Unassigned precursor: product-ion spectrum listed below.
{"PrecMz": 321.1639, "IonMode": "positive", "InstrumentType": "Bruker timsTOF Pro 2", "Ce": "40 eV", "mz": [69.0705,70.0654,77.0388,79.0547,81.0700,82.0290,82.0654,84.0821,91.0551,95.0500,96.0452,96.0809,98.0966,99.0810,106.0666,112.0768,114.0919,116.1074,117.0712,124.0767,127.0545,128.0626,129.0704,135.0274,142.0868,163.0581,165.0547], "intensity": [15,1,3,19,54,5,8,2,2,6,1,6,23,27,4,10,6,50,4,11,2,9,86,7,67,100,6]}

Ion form [M+H]+; neutral M computed as 321.1639 - 1.0073 = 320.1566.
Tolerance 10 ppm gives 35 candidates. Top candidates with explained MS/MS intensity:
C17H24N2O2S +2.4 ppm, 95%
C10H21FN8OS +7.2 ppm, 68%
C17H21FN2O3 +9.4 ppm, 78%
C14H20N6O3 -9.6 ppm, 95%
Fragments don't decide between C17H24N2O2S and C14H20N6O3 here. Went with C17H24N2O2S (+2.4 ppm, RDBE 7).
Observed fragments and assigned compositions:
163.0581 C10H11S+, loss of C7H14N2O2
142.0868 C7H12NO2+, loss of C10H13NS
129.0704 C10H9+, loss of C7H16N2O2S
116.1074 C6H14NO+, loss of C11H11NOS
99.0810 C6H11O+, loss of C11H14N2OS
98.0966 C6H12N+, loss of C11H13NO2S
81.0700 C6H9+, loss of C11H16N2O2S
79.0547 C6H7+, loss of C11H18N2O2S
69.0705 C5H9+, loss of C12H16N2O2S
The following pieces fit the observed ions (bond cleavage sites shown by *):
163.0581 *CC1SCCc2ccccc21
142.0868 *C(=O)N1CCC(CO)CC1
116.1074 *N1CCC(CO)CC1
99.0810 *CCC(CO)CC*
Formula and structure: C17H24N2O2S; O=C(NCC1SCCc2ccccc21)N1CCC(CO)CC1
